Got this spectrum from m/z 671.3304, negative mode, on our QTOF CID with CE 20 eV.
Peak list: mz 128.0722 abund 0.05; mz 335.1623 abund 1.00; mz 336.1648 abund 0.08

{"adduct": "[2M-H]-", "formula": "C17H24N2O5", "precursor_ion": "C34H47N4O10-", "fragments": "335.1623 C17H23N2O5-; 128.0722 C6H10NO2-", "smiles": "COc1ccc(CCNC(=O)N2CCCC(C(=O)O)C2)c(OC)c1"}
